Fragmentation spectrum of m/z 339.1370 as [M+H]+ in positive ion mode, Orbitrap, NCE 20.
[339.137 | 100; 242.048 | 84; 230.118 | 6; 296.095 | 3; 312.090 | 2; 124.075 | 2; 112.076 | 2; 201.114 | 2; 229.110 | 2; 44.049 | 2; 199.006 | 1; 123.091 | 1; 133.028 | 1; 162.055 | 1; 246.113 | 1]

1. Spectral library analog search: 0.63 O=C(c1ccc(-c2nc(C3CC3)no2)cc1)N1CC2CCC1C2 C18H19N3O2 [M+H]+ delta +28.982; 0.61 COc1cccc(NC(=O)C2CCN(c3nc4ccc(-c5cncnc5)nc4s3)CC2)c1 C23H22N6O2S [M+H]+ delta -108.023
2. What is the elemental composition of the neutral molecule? C16H22N2O4S
3. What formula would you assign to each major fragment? 242.048 C10H12NO4S+, 230.118 C14H16NO2+
4. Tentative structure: C=C1CCN(C(=O)c2ccc(OC)c(S(=O)(=O)N(C)C)c2)CC1
